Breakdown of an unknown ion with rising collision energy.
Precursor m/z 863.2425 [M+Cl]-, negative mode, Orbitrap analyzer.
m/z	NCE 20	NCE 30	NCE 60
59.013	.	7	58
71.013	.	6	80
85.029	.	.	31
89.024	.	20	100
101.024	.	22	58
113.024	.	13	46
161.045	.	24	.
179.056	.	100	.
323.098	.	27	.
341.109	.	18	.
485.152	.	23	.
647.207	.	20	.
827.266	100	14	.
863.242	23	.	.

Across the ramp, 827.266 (C30H51O26-) is the base peak at the low end and 89.024 (C3H5O3-) at the high end.
FRAGMENTS: 827.266 C30H51O26-; 341.109 C12H21O11-; 323.098 C12H19O10-; 179.056 C6H11O6-; 161.045 C6H9O5-; 113.024 C5H5O3-; 101.024 C4H5O3-; 89.024 C3H5O3-
FORMULA: C30H52O26
CLASS: Carbohydrates and carbohydrate conjugates
NP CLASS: Carbohydrates / Saccharides
SMILES: OCC1OC(OC2(COC3(COC4(COC5(CO)OC(CO)C(O)C5O)OC(CO)C(O)C4O)OC(CO)C(O)C3O)OC(CO)C(O)C2O)C(O)C(O)C1O
NAME: 1F-Fructofuranosylnystose
